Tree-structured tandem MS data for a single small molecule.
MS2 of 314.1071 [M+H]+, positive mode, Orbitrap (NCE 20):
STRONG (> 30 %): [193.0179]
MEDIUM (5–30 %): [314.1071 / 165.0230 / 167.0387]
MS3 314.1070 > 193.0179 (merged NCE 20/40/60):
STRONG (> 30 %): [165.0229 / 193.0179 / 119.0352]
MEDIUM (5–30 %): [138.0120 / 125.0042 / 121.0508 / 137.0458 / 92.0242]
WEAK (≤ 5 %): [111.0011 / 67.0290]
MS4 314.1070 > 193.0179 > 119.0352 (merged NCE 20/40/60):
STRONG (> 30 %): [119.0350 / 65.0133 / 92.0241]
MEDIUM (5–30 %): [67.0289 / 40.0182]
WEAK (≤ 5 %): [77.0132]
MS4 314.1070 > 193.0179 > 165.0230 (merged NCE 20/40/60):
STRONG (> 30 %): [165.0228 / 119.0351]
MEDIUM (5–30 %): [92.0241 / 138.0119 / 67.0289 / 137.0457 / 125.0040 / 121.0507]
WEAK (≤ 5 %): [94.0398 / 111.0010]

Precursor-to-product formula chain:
C15H16N5OS+ -(C8H11N)-> C7H5N4OS+ -(C2H2OS)-> C5H3N4+
C15H16N5OS+ -(C8H11N)-> C7H5N4OS+ -(CO)-> C6H5N4S+
1. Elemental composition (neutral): C15H15N5OS
2. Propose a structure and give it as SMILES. C(=O)(CSc1ncnc2nc[nH]c12)Nc1c(C)cccc1C
